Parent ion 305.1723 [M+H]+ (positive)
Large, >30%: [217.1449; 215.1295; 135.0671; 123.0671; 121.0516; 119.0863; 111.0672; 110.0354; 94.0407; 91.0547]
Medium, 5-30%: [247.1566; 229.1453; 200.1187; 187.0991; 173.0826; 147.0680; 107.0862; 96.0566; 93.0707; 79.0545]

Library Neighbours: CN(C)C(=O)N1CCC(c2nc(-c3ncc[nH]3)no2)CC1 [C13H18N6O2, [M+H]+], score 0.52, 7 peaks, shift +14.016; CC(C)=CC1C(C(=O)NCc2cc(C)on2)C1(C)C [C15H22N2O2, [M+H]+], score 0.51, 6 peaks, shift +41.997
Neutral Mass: 304.1648
Formula: C14H20N6O2
Name: [(3aS,7aR)-7a-(hydroxymethyl)-2-{[1,2,3,4]tetrazolo[1,5-a]pyrazin-8-yl}-octahydro-1H-isoindol-3a-yl]methanol
Smiles: OCC12CCCCC1(CO)CN(c1nccn3nnnc13)C2
Instrument: Bruker timsTOF Pro 2
Collision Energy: 40 eV
Ccs: 171.9
